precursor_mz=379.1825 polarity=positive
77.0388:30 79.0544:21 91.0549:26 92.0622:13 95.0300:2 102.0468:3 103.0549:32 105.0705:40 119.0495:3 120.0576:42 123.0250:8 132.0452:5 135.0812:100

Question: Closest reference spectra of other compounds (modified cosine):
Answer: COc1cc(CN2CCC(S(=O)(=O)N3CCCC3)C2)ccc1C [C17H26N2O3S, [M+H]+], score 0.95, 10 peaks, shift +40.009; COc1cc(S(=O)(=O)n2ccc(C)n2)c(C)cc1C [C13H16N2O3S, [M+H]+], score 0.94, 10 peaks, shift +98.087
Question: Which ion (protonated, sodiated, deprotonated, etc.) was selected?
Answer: [M+H]+
Question: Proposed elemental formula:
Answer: C23H23FN2O2
Question: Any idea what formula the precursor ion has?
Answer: C23H24FN2O2+
Question: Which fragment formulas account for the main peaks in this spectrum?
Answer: 92.0622 C7H8+; 79.0544 C6H7+; 77.0388 C6H5+
Question: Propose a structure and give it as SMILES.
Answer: COc1cc(CNCc2cccc(NC(=O)c3ccc(F)cc3)c2)ccc1C
Question: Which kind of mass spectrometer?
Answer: Bruker timsTOF Pro 2
Question: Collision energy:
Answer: 60 eV
Question: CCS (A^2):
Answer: 201.1
